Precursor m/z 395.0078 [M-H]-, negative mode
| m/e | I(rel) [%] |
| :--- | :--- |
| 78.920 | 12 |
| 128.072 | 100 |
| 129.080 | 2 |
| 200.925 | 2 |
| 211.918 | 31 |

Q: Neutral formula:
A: C16H17BrN2O3S
Q: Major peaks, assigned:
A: 211.918 C7H3BrNS-; 128.072 C6H10NO2-; 78.920 Br-
Q: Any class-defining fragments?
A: 78.920 = bromide
Q: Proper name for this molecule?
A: 1-[3-(5-bromo-1,3-benzothiazol-2-yl)propanoyl]piperidine-4-carboxylic acid
Q: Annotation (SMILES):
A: n1c(CCC(=O)N2CCC(C(=O)O)CC2)sc2ccc(Br)cc12
Q: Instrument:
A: Bruker timsTOF Pro 2
Q: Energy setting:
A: 40 eV
Q: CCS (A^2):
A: 192.6
